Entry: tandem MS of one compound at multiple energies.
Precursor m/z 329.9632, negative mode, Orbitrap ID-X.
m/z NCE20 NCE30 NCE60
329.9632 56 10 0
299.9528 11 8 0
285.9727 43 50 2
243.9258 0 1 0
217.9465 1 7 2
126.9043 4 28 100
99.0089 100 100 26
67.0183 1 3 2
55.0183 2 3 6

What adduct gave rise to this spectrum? [M-H]-
What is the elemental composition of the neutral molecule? C11H10INO3
Molecular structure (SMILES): OC(=O)C1CC(=O)N(c2ccc(I)cc2)C1
